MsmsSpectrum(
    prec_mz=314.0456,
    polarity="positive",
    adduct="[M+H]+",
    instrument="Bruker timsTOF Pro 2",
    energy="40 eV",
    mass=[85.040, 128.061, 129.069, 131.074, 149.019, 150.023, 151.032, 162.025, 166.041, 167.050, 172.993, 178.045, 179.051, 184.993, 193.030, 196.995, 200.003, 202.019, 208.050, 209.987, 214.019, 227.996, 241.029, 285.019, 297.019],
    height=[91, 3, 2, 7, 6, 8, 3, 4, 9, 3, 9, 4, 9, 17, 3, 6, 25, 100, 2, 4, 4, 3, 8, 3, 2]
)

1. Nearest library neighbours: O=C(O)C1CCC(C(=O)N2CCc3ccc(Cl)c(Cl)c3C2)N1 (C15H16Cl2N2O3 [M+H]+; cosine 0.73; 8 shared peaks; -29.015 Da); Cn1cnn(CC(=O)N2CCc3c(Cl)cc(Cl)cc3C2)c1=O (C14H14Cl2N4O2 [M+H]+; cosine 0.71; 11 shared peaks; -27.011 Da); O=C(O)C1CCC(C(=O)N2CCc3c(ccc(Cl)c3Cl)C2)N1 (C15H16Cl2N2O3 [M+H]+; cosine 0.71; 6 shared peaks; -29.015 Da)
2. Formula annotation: C13H13Cl2N3O2
3. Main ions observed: 202.019 C9H10Cl2N+, 200.003 C9H8Cl2N+, 85.040 C3H5N2O+
4. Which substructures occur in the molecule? amide, urea, benzene ring, aryl chloride
5. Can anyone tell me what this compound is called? 4-(5,6-dichloro-1,2,3,4-tetrahydroisoquinoline-2-carbonyl)imidazolidin-2-one
6. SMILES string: O=C1NCC(C(=O)N2CCc3c(ccc(Cl)c3Cl)C2)N1
